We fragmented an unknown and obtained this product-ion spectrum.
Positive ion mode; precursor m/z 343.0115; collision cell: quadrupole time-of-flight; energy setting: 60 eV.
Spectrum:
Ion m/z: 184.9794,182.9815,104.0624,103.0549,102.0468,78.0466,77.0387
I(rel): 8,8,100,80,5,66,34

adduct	[M+H]+
formula	C13H15BrN2O2S
smiles	Cc1cc(C)n(S(=O)(=O)c2cc(C)c(Br)cc2C)n1
name	1-(4-bromo-2,5-dimethylbenzenesulfonyl)-3,5-dimethyl-1H-pyrazole
